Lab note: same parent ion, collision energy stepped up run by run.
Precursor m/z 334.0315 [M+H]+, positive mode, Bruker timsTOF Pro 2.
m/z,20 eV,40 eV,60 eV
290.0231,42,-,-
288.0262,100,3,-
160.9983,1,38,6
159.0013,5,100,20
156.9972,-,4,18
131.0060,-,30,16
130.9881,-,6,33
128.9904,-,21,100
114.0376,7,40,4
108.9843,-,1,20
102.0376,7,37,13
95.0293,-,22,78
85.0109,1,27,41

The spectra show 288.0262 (C12H12ClFNO2S+) as the strongest signal at low energy, with 128.9904 (C6H3ClF+) taking its place at high energy.
{"fragments": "288.0262 C12H12ClFNO2S+, 159.0013 C7H5ClFO+, 131.0060 C6H5ClF+, 128.9904 C6H3ClF+, 114.0376 C5H8NS+, 108.9843 C6H2Cl+, 102.0376 C4H8NS+, 95.0293 C6H4F+", "formula": "C13H13ClFNO4S", "smiles": "O=C(COc1ccc(F)cc1Cl)NC1(C(=O)O)CCSC1"}
